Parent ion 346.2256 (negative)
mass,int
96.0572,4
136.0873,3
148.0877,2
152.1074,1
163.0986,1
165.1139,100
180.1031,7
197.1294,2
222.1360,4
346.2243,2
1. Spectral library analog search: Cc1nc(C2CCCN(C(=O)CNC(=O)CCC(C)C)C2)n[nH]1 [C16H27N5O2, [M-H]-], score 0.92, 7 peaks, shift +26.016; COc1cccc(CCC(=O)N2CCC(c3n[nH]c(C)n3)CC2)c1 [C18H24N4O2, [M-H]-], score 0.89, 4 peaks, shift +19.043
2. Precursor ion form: [M-H]-
3. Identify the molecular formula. C18H29N5O2
4. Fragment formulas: 222.1360 C10H16N5O-; 180.1031 C10H14NO2-; 165.1139 C8H13N4-; 136.0873 C7H10N3-; 96.0572 C4H6N3-
5. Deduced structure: Cc1nc(C2CCCN(C(=O)CNC(=O)CCC3CCCC3)C2)n[nH]1
6. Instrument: Bruker timsTOF Pro 2
7. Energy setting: 40 eV
8. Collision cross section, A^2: 187.1
